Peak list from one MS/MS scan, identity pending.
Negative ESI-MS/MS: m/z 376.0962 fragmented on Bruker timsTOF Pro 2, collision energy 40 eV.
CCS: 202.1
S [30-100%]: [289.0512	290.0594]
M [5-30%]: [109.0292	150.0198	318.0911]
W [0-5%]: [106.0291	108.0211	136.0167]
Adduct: [M-H]-
Formula: C19H20ClNO5
Smiles: C(C)Oc1cc(C(=O)NC(C)c2cccc(Cl)c2)ccc1OCC(=O)O
Name: 2-(4-{[1-(3-chlorophenyl)ethyl]carbamoyl}-2-ethoxyphenoxy)acetic acid
